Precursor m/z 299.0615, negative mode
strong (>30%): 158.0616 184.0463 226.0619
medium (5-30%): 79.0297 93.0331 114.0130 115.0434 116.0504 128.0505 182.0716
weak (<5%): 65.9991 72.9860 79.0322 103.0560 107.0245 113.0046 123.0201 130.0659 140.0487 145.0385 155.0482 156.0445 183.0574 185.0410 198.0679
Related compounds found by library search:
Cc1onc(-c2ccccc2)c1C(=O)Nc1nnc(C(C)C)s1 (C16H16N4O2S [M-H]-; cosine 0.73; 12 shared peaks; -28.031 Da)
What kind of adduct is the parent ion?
[M-H]-
Computed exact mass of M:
300.0681
What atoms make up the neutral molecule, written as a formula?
C14H12N4O2S
Fragmentation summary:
158.0616 C10H8NO-; 128.0505 C9H6N-; 116.0504 C8H6N-
Substructure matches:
amide; benzene ring
Structure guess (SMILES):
Cc1nnc(NC(=O)c2c(-c3ccccc3)noc2C)s1
Instrument:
Bruker timsTOF Pro 2
Energy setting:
40 eV
CCS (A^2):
170.3
